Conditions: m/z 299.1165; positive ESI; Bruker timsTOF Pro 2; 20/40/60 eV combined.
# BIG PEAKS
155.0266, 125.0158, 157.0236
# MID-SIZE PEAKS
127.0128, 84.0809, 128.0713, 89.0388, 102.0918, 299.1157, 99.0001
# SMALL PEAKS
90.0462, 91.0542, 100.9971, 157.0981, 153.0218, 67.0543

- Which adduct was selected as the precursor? [M+H]+
- Formula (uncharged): C14H19ClN2O3
- Please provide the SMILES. c1(OC)cc(Cl)ccc1CNC(=O)N1CCCC(O)C1
